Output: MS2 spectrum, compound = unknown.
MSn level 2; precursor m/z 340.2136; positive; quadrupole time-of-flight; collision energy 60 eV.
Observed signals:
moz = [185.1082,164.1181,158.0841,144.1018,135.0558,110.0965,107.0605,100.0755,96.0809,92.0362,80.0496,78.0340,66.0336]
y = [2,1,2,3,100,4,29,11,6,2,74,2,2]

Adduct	[M+H]+
Neutral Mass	339.2059
Precursor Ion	C19H26N5O+
Formula	C19H25N5O
Groups	amide, tertiary amine, aniline nitrogen, pyridine, pyrrolidine
Smiles	CNc1ccc(C(=O)N(C)CC2CCN(C)C2c2cccnc2)cn1
